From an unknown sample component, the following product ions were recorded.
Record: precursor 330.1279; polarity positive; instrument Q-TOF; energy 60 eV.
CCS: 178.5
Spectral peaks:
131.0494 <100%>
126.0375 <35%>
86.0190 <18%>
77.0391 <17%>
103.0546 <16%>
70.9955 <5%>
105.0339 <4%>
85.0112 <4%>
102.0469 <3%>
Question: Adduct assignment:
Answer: [M+H]+
Question: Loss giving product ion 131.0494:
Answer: C8H13N3OS
Question: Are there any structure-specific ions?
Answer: 77.0391 = phenyl
Question: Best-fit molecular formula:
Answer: C17H19N3O2S
Question: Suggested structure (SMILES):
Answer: Cc1nc(CNC(=O)N(C)Cc2cc3ccccc3o2)sc1C
